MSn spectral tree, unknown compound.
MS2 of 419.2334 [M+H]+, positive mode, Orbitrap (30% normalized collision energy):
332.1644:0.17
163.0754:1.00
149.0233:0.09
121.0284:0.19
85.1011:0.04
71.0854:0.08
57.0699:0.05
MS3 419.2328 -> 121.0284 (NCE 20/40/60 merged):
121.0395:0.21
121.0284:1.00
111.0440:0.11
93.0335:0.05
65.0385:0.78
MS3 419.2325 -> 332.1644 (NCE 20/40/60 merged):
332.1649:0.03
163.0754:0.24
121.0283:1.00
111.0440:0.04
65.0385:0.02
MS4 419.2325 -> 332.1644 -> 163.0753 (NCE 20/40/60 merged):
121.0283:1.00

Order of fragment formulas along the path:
C26H31N2O3+ -(C19H26N2O)-> C7H5O2+
C26H31N2O3+ -(C4H9NO)-> C22H22NO2+ -(C12H11N)-> C10H11O2+
What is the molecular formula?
C26H30N2O3
Structure, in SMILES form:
CC(C)Oc1ccc(C(=O)NCC(c2cccc3ccccc23)N2CCOCC2)cc1
